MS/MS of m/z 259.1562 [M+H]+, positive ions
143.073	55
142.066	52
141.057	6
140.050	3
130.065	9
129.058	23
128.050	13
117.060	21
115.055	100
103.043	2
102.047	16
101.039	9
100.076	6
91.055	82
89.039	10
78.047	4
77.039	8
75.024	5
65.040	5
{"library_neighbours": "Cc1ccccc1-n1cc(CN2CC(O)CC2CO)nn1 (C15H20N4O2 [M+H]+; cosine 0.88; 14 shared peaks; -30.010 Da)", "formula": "C14H18N4O", "diagnostic_ions": "100.076 = methylene-morpholinium; 77.039 = phenyl", "smiles": "Cc1ccc(-n2cc(CN3CCOCC3)nn2)cc1", "instrument": "Bruker timsTOF Pro 2", "collision_energy": "60 eV", "ccs": "165.7"}
